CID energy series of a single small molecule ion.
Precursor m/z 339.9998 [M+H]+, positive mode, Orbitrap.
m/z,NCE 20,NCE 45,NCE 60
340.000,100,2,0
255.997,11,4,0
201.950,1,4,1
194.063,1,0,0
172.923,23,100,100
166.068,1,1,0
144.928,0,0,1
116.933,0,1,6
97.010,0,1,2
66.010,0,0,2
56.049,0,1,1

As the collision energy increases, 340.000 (C14H15BrNO2S+) gives way to 172.923 (C5H2BrO2+) as the dominant ion.
{"formula": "C14H14BrNO2S", "smiles": "O=C(c1ccc(Br)o1)N1CCC(c2cccs2)CC1"}
